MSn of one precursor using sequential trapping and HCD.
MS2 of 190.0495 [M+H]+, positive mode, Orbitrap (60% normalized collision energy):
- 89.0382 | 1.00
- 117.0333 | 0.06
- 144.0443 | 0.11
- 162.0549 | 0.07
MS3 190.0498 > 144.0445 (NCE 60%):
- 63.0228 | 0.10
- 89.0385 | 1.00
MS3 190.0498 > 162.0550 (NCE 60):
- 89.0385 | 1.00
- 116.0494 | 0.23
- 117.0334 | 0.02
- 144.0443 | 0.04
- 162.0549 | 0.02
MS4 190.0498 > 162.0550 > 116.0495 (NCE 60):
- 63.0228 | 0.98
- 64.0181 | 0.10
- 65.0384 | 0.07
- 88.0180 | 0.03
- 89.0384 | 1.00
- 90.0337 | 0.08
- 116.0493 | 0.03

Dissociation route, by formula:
C10H8NO3+ -(CH2O2)-> C9H6NO+
C10H8NO3+ -(CO)-> C9H8NO2+ -(CH2O2)-> C8H6N+
1. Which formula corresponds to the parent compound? C10H7NO3
2. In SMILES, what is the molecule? O=C(O)c1cc2ccccc2c(=O)[nH]1
